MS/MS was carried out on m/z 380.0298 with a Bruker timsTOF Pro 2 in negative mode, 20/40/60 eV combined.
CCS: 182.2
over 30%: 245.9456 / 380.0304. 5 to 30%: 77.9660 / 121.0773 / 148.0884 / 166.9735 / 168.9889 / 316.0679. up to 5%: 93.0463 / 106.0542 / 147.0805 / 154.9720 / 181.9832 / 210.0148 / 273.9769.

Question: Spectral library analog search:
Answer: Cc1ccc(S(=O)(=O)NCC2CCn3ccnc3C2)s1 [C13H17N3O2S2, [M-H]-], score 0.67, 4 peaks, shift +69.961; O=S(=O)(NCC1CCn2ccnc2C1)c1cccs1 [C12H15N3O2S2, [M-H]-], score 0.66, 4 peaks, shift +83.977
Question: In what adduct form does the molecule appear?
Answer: [M-H]-
Question: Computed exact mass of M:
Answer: 381.0372
Question: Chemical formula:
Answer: C16H16ClN3O2S2
Question: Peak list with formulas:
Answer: 245.9456 C8H5ClNO2S2-; 166.9735 C8H4ClS-; 148.0884 C8H10N3-
Question: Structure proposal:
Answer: O=S(=O)(c1csc2ccc(Cl)cc12)N1CCCCC1c1ncc[nH]1
Question: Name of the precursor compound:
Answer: 1-[(5-chloro-1-benzothiophen-3-yl)sulfonyl]-2-(1H-imidazol-2-yl)piperidine
